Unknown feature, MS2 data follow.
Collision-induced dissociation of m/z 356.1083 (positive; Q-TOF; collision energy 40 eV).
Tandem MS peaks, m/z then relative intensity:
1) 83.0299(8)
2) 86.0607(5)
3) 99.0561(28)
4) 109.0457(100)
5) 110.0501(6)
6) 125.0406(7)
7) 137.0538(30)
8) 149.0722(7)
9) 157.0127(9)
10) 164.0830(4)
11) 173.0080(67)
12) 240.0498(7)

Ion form [M+H]+; neutral M computed as 356.1083 - 1.0073 = 355.1010.
formula_candidates=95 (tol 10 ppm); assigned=C15H18FN3O4S; error=+2.3 ppm; rdbe=8
Breaking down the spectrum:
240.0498 C11H11FNO2S+, loss of C4H8N2O2
173.0080 C7H6FO2S+, loss of C8H13N3O2
157.0127 C7H6FOS+, loss of C8H13N3O3
109.0457 C7H6F+, loss of C8H13N3O4S; fluorobenzyl
99.0561 C4H7N2O+, loss of C11H12FNO3S
86.0607 C4H8NO+, loss of C11H11FN2O3S
For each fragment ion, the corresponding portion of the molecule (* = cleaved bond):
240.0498 *C1CN(S(=O)(=O)c2c(C)cccc2F)CC1*
173.0080 *S(=O)(=O)c1c(C)cccc1F
109.0457 *c1c(C)cccc1F
99.0561 *Oc1cnn(C)c1
Name: (3R,4R)-1-(2-fluoro-6-methylbenzenesulfonyl)-4-[(1-methyl-1H-pyrazol-4-yl)oxy]pyrrolidin-3-ol; Formula: C15H18FN3O4S; SMILES: OC1CN(S(=O)(=O)c2c(C)cccc2F)CC1Oc1cnn(C)c1
